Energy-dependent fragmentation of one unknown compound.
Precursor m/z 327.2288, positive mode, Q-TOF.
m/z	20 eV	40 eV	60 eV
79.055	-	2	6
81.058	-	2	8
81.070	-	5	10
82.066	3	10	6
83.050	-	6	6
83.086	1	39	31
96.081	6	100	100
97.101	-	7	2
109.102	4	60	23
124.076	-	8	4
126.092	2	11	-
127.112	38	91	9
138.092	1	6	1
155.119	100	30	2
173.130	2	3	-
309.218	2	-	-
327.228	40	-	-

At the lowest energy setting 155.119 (C8H15N2O+) is the base peak; at the highest, 96.081 (C6H10N+) is.
Q: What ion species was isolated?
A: [M+H]+
Q: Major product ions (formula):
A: 155.119 C8H15N2O+, 127.112 C8H15O+, 126.092 C7H12NO+, 109.102 C8H13+, 96.081 C6H10N+, 83.086 C6H11+
Q: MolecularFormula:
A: C17H30N2O4
Q: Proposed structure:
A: CNC(=O)CC1(O)CCCN(C(=O)C(C)(C)C2CCOCC2)C1
